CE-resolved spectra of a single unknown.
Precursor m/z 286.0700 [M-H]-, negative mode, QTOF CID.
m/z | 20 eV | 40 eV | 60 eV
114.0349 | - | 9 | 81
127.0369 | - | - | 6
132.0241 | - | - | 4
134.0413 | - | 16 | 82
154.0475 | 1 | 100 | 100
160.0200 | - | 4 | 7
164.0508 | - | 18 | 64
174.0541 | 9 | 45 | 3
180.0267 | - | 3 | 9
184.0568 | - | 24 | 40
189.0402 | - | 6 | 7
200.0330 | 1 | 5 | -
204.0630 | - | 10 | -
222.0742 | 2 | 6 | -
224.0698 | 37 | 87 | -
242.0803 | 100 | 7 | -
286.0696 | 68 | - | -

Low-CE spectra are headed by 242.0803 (C12H11F3NO-); high-CE spectra are headed by 154.0475 (C8H6F2N-).
Can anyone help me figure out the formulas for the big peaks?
242.0803 C12H11F3NO-, 224.0698 C12H9F3N-, 174.0541 C8H7F3N-, 164.0508 C12H6N-, 154.0475 C8H6F2N-, 134.0413 C8H5FN-, 114.0349 C8H4N-
What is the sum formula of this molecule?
C13H12F3NO3
Which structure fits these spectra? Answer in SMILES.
Cc1c(NC(=O)C2CC2C(=O)O)cccc1C(F)(F)F
Proper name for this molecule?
2-{[2-methyl-3-(trifluoromethyl)phenyl]carbamoyl}cyclopropane-1-carboxylic acid
